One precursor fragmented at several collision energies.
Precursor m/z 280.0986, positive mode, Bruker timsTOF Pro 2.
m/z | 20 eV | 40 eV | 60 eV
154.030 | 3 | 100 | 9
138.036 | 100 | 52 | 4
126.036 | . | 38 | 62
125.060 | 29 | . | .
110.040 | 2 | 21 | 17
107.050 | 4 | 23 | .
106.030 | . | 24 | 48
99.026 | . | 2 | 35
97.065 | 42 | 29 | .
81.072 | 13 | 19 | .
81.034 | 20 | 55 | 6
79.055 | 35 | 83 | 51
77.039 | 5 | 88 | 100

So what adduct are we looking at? [M+H]+. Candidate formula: C14H14FNO4. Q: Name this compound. 3-fluoro-4-{7-oxabicyclo[2.2.1]heptane-2-amido}benzoic acid. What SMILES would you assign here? O=C(O)c1ccc(NC(=O)C2CC3CCC2O3)c(F)c1.
